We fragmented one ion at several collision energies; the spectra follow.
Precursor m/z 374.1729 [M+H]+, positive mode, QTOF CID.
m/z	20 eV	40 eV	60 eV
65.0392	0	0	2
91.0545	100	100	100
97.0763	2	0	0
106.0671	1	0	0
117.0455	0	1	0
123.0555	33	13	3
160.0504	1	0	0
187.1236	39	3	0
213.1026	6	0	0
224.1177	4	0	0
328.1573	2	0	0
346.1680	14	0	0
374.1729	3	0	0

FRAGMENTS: 187.1236 C12H15N2+; 123.0555 C6H7N2O+; 91.0545 C7H7+
FORMULA: C20H19N7O
SMILES: Cc1nn(Cc2ccccc2)c(C)c1C(=O)Nc1cccc(-n2cnnn2)c1
